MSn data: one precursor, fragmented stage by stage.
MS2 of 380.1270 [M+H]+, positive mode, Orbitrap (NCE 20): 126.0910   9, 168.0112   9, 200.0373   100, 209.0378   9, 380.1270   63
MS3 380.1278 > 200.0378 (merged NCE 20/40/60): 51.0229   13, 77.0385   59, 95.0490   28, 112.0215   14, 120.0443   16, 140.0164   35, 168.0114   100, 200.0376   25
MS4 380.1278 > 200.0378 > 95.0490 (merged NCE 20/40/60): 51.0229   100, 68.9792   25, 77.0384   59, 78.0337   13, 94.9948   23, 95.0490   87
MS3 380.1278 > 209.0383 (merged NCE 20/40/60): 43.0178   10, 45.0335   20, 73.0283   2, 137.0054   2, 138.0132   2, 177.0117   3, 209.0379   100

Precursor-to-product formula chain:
C17H22N3O5S+ -(C9H12N2O2)-> C8H10NO3S+ -(C2H3NO2S)-> C6H7O+
1. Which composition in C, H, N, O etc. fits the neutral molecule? C17H21N3O5S
2. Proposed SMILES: COC(=O)CN1N=C(C(=O)N2CCCCCC2)S(=O)(=O)c2ccccc21
3. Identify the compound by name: METHYL [3-(1-AZEPANYLCARBONYL)-4,4-DIOXIDO-1H-4,1,2-BENZOTHIADIAZIN-1-YL]ACETATE
